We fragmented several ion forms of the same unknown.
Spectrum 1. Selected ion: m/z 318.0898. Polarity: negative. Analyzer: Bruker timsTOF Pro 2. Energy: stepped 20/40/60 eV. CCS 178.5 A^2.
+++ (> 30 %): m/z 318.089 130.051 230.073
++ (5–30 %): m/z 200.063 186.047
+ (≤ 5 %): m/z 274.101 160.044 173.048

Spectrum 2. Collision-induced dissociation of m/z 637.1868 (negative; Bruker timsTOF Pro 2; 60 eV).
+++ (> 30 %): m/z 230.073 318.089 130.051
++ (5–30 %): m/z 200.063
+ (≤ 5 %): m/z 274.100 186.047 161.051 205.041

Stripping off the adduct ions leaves 319.0971 from 318.0898 as [M-H]-; 319.0970 from 637.1868 as [2M-H]-.
1. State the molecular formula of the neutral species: C15H14FN3O4
2. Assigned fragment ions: from the [M-H]- precursor, 274.101 C14H13FN3O2-; 230.073 C12H9FN3O-; 200.063 C11H7FN3-; 186.047 C10H5FN3-; 130.051 C5H8NO3-
3. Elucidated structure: O=C(O)C1CN(C(=O)c2c[nH]nc2-c2ccc(F)cc2)CCO1
